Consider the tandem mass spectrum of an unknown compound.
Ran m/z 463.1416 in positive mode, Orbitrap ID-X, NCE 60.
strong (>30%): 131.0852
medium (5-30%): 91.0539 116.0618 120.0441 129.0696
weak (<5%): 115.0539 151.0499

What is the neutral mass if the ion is [M+H]+? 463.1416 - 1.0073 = 462.1343 Da.
Of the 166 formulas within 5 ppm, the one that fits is C24H22N4O4S (-4.0 ppm, RDBE 16).
Here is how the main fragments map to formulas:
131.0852 C10H11+, loss of C14H12N4O4S
129.0696 C10H9+, loss of C14H14N4O4S
120.0441 C7H6NO+, loss of C17H17N3O3S
116.0618 C9H8+, loss of C15H15N4O4S
91.0539 C7H7+, loss of C17H16N4O4S; benzyl/tropylium
Fragment-to-structure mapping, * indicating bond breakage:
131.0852 *Cc1ccc2c(c1)CCC2
129.0696 *Cc1ccc2c(c1)CCC2
116.0618 *c1ccc2c(c1)CCC2
Everything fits O=C(NCc1ccc2c(c1)CCC2)c1ccc(NS(=O)(=O)c2ccc3[nH]c(=O)[nH]c3c2)cc1, a C24H22N4O4S molecule.
